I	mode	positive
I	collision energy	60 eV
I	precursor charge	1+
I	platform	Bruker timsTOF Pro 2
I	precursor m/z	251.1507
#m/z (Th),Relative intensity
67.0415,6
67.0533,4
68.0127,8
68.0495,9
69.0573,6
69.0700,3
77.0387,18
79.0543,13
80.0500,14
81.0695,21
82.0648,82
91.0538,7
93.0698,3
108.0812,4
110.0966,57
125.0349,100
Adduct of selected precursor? [M+H]+
Give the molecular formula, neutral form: C12H18N4O2
Annotated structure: Cn1nc(C(=O)NC23CCCC2NCC3)cc1O
What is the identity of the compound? 5-hydroxy-1-methyl-N-{octahydrocyclopenta[b]pyrrol-3a-yl}-1H-pyrazole-3-carboxamide
